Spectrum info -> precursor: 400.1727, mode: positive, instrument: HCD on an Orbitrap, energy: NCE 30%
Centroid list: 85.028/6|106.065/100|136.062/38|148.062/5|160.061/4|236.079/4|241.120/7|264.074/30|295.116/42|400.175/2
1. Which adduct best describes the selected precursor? [M+H]+
2. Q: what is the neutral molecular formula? C18H21N7O4
3. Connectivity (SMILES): CNC(=O)C1OC(n2cnc3c(NCc4ccc(N)cc4)ncnc32)C(O)C1O
4. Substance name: Ab-meca
